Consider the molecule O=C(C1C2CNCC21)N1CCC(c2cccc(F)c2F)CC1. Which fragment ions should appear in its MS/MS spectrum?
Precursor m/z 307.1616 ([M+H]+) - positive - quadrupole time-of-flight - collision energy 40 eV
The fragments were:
S (>30%)	264.1191 [C15H16F2NO+]; 236.1250 [C14H16F2N+]; 198.1096 [C11H14F2N+]; 110.0602 [C6H8NO+]; 82.0655 [C5H8N+]
M (5-30%)	278.1354 [C16H18F2NO+]; 196.0933 [C11H12F2N+]; 181.0834 [C11H11F2+]; 153.0514 [C9H7F2+]; 127.0357 [C7H5F2+]; 96.0812 [C6H10N+]; 94.0655 [C6H8N+]; 92.0496 [C6H6N+]; 81.0340 [C5H5O+]; 80.0497 [C5H6N+]; 68.0498 [C4H6N+]; 67.0420 [C4H5N+]
